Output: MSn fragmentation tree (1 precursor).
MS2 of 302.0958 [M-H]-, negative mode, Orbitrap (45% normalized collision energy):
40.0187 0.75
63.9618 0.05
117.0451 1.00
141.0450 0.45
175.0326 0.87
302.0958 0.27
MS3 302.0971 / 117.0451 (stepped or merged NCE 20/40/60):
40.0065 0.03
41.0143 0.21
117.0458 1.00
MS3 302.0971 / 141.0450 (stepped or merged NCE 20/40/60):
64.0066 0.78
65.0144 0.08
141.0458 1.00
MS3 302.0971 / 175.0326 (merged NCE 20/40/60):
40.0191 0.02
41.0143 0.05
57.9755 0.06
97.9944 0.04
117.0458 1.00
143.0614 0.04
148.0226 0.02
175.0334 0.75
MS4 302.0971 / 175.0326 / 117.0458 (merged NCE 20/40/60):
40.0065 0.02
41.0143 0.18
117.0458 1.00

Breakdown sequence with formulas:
C15H16N3O2S-, minus C6H9NO2 gives C9H7N2S-, minus C2H2S gives C7H5N2-
formula	C15H17N3O2S
smiles	O=C(NCC1CCCO1)c1csc(Nc2ccccc2)n1
